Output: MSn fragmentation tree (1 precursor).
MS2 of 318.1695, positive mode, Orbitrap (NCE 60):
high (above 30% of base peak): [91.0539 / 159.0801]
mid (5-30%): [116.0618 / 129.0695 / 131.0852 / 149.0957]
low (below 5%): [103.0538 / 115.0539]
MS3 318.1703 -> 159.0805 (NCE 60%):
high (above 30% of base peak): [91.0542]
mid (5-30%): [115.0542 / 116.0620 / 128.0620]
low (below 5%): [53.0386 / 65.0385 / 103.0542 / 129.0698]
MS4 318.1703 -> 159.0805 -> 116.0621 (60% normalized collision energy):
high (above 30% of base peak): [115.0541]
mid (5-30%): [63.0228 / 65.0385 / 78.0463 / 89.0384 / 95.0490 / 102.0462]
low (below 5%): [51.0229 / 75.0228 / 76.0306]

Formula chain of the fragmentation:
C18H24NO4+ -(C7H13NO3)-> C11H11O+ -(C2H3O)-> C9H8+
1. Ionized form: [M+H]+
2. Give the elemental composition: C18H23NO4
3. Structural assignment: COCC1(C(=O)O)CCN(C(=O)c2ccc3c(c2)CCCC3)C1
